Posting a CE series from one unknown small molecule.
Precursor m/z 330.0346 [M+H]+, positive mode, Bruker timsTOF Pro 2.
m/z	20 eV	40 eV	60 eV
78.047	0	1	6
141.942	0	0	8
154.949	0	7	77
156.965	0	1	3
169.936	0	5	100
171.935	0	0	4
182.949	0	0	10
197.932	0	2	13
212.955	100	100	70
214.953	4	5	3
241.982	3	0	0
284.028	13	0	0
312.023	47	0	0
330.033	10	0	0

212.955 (C8H6BrO2+) rules the low-energy spectrum, and 169.936 (C6H3BrO+) rules the high-energy one.
fragments: 312.023 C13H15BrNO3+, 284.028 C12H15BrNO2+, 212.955 C8H6BrO2+, 197.932 C7H3BrO2+, 169.936 C6H3BrO+, 154.949 C6H4Br+
formula: C13H16BrNO4
smiles: COc1cc(Br)ccc1C(=O)NCC(C)(C)C(=O)O
name: 3-[(4-bromo-2-methoxyphenyl)formamido]-2,2-dimethylpropanoic acid
